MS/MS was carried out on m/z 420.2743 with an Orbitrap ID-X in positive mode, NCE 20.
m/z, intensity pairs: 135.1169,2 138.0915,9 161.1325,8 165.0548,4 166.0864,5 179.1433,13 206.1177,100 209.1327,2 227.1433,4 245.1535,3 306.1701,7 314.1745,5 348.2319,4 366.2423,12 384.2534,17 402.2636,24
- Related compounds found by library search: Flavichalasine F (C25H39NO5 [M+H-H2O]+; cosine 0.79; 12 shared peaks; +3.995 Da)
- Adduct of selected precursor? [M+H]+
- What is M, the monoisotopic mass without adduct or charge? 419.2672
- Molecular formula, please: C24H37NO5
- Which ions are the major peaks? 402.2636 C24H36NO4+; 384.2534 C24H34NO3+; 366.2423 C24H32NO2+; 314.1745 C19H24NO3+; 306.1701 C17H24NO4+
- Tentative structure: CC1=CC2C=C(C)C(C)C3C(CC(C)C)NC(=O)C23C(=O)CC(O)C(O)C(O)CC1
- Name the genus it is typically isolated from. Aspergillus
